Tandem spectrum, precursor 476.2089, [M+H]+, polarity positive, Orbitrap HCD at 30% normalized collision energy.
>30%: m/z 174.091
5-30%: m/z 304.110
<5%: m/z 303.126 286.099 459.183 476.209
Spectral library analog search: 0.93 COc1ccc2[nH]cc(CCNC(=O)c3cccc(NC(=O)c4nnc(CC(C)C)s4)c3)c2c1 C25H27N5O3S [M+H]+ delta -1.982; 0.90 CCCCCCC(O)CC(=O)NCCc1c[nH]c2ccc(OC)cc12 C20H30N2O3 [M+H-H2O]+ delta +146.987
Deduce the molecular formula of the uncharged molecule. C26H26FN5O3
Major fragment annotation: 174.091 C11H12NO+
Hydrogen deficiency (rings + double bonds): 16
SMILES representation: COc1ccc2[nH]cc(CCNC(=O)c3cc4n(n3)CCCN(Cc3ccc(F)cc3)C4=O)c2c1
